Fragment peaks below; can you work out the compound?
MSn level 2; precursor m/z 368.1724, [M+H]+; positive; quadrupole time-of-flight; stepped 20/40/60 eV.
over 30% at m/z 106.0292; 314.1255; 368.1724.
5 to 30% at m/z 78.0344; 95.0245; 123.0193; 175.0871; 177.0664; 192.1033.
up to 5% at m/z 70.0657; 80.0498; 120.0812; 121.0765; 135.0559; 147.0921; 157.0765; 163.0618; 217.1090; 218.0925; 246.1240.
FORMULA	C19H21N5O3
SMILES	C1CC1COc1cnc(C(=O)NC2CCN(C(=O)c3ccncc3)C2)cn1
NAME	5-(cyclopropylmethoxy)-N-[1-(pyridine-4-carbonyl)pyrrolidin-3-yl]pyrazine-2-carboxamide
